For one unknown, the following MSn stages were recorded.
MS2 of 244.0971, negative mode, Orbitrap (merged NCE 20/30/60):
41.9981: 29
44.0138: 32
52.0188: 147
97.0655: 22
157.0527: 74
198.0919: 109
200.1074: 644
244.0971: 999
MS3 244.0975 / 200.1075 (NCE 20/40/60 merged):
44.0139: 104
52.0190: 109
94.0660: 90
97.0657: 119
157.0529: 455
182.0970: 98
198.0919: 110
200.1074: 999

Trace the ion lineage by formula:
C14H14NO3-, minus CO2 gives C13H14NO-
1. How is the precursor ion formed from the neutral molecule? [M-H]-
2. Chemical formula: C14H15NO3
3. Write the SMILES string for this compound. O=C(O)C1C2CCC(C2)N1C(=O)c1ccccc1
